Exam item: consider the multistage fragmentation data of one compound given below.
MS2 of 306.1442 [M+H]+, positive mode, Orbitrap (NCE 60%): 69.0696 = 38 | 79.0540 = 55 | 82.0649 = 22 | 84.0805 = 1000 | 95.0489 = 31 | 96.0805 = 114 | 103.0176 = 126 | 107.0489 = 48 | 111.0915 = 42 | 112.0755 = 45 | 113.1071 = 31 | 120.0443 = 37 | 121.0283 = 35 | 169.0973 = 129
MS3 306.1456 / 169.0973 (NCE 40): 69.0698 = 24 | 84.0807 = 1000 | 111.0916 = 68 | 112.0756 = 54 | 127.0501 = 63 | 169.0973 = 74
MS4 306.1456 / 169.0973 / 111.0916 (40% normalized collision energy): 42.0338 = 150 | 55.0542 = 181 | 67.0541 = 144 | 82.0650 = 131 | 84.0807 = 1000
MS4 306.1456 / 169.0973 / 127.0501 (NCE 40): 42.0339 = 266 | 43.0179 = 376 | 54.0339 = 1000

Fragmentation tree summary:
C15H20N3O4+, minus C7H7NO2 gives C8H13N2O2+, minus C2H2O2 gives C6H11N2+
C15H20N3O4+, minus C7H7NO2 gives C8H13N2O2+, minus C3H6 gives C5H7N2O2+
Formula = C15H19N3O4
Smiles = CC1CCNC(=O)C1NC(=O)COc1ccc(C(N)=O)cc1
